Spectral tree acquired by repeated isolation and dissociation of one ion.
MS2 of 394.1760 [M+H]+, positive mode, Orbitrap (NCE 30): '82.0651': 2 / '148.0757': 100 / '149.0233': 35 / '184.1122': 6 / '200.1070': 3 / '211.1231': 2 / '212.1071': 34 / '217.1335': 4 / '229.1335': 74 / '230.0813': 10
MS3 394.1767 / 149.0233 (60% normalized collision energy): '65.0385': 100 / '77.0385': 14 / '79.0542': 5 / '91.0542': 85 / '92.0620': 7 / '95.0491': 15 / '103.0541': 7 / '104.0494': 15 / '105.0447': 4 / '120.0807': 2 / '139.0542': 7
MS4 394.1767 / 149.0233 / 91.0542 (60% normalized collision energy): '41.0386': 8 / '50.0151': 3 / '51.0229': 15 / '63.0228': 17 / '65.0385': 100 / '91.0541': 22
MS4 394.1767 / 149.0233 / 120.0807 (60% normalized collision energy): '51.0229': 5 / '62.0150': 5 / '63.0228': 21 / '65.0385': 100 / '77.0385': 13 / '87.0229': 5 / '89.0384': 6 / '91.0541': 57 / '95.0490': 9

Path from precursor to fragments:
C22H24N3O4+, minus C14H19N3O gives C8H5O3+
FORMULA	C22H23N3O4
SMILES	c12cc(C(=O)N3CCC4(CC3)NC(=O)c3cc(C)ccc3N4C)ccc1OCO2
